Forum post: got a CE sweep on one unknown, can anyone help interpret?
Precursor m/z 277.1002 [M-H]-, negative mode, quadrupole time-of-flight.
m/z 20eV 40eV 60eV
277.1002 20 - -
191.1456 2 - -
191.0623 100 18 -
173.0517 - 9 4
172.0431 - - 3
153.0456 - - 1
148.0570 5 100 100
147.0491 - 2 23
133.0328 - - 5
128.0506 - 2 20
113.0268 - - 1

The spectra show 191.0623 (C10H8FN2O-) as the strongest signal at low energy, with 148.0570 (C9H7FN-) taking its place at high energy.
formula: C14H15FN2O3
name: 3-[(6-fluoro-4-methyl-1H-indol-2-yl)formamido]-2-methylpropanoic acid
smiles: Cc1cc(F)cc2[nH]c(C(=O)NCC(C)C(=O)O)cc12
